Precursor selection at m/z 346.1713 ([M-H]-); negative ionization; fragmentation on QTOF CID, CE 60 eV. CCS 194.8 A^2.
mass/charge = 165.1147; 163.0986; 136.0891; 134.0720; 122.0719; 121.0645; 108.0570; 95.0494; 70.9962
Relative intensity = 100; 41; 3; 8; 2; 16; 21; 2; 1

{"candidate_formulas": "C17H25N5OS (+1.7 ppm), C15H30N3O2PS (-3.0 ppm), C16H30ClN3OS (-3.6 ppm), C17H22FN5O2 (+8.1 ppm), C14H21N9O2 (-9.3 ppm); 35 CHNOPSFCl formulas within 10 ppm", "formula": "C17H25N5OS", "smiles": "Cc1nc(C2CCN(C(=O)Cc3csc(C(C)(C)C)n3)CC2)n[nH]1"}
